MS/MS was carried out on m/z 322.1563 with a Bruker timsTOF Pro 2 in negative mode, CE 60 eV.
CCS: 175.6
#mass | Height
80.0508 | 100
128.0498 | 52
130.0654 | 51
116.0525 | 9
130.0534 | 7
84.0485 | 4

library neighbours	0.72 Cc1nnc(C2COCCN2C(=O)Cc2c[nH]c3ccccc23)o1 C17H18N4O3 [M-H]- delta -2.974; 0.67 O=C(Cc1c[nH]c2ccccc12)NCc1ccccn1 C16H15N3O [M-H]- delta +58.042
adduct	[M-H]-
formula	C19H21N3O2
fragments	130.0654 C9H8N-; 128.0498 C9H6N-; 80.0508 C5H6N-
smiles	Cn1cccc1C1COCCN1C(=O)Cc1c[nH]c2ccccc12
